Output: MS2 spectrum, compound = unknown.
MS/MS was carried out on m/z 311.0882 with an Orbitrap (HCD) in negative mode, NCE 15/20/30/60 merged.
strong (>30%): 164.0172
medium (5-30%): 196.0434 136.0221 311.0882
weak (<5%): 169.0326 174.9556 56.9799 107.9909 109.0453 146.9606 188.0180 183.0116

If [M-H]- is correct, the neutral compound is 311.0882 + 1.0073 = 312.0955 Da.
There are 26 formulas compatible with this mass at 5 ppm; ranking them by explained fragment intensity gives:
C14H20N2O2S2 -3.7 ppm, 98%
C14H17FN2O3S +3.5 ppm, 97%
C9H21ClN6S2 -0.9 ppm, 80%
C11H22Cl2N4S +4.0 ppm, 61%
C8H16F4N2O6 +3.3 ppm, 60%
The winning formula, C14H20N2O2S2, shows a -3.7 ppm deviation and RDBE 6.
Peak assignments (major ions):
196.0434 C9H10NO2S-, loss of C5H9NS
169.0326 C8H9O2S-, loss of C6H10N2S
164.0172 C8H6NOS-, loss of C6H13NOS
136.0221 C7H6NS-, loss of C7H13NO2S
Annotation: CCCCNC(=S)Nc1sc2c(c1C(=O)OC)CCC2, C14H20N2O2S2
